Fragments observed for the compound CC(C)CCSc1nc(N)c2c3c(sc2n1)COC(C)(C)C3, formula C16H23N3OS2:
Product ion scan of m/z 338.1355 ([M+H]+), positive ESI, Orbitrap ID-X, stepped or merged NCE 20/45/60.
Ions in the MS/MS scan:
│ mass │ rel. int. │
│ 151.032 │ 257 │
│ 210.015 │ 222 │
│ 268.057 │ 222 │
│ 280.094 │ 70 │
│ 338.136 │ 1000 │
